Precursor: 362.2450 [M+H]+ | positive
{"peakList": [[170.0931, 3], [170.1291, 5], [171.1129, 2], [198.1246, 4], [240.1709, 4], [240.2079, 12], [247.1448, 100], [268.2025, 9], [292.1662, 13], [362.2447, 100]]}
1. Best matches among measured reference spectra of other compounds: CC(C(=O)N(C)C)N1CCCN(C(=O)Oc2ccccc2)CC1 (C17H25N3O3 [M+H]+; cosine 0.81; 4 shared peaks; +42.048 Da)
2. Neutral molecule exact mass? 361.2365
3. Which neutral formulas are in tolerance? C20H31N3O3 (+3.3 ppm), C18H33F2N3S (+3.9 ppm), C17H32F5NO (-7.4 ppm), C17H33ClFN5 (-8.7 ppm); 20 CHNOPSFCl formulas within 10 ppm
4. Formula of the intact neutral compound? C20H31N3O3
5. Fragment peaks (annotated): 292.1662 C15H22N3O3+, 268.2025 C14H26N3O2+, 247.1448 C14H19N2O2+, 240.2079 C13H26N3O+, 240.1709 C12H22N3O2+, 198.1246 C9H16N3O2+, 170.1291 C8H16N3O+
6. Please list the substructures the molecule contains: amide; tertiary amine; carbamate; benzene ring
7. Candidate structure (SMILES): CCC(C)(C)NC(=O)C(C)N1CCCN(C(=O)Oc2ccccc2)CC1
8. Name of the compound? phenyl 4-{1-[(2-methylbutan-2-yl)carbamoyl]ethyl}-1,4-diazepane-1-carboxylate
9. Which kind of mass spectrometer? Bruker timsTOF Pro 2
10. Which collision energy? 20 eV
11. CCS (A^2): 193.6
